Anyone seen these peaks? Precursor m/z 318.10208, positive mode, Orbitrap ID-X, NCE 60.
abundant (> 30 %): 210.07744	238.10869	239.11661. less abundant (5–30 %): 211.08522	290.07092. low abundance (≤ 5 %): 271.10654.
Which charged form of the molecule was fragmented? [M+H]+
What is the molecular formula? C14H15N5O2S
Sum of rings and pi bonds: 10
Structure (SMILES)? N(c1ccc(S(C)(=O)=O)cc1)c1ncnc2c1ncn2CC
